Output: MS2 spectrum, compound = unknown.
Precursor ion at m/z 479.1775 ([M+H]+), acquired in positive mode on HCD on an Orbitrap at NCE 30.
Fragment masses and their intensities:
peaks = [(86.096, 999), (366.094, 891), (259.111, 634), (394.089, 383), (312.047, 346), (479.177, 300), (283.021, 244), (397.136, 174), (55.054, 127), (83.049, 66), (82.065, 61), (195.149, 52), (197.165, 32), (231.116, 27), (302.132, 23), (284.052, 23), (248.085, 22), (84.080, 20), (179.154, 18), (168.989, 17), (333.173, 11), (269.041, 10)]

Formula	C22H30N4O4S2
Smiles	Cc1sc(-c2noc(C3CCC3)n2)cc1S(=O)(=O)N1CCC(C(=O)N2CCCCC2)CC1
Name	1-{[5-(5-CYCLOBUTYL-1,2,4-OXADIAZOL-3-YL)-2-METHYLTHIOPHEN-3-YL]SULFONYL}-4-(PIPERIDINE-1-CARBONYL)PIPERIDINE
